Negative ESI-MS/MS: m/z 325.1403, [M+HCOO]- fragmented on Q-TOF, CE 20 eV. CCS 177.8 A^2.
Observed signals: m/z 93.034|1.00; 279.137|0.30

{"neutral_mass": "280.1423", "precursor_ion": "C15H21N2O6-", "fragments": "279.137 C14H19N2O4-, 93.034 C6H5O-", "neutral_losses": "CH2O2 (formic acid from the adduct) to 279.137", "formula": "C14H20N2O4", "rdbe": "6", "groups": "alcohol, urea, benzene ring, morpholine", "smiles": "O=C(NCCOc1ccccc1)N1CCOC(CO)C1"}
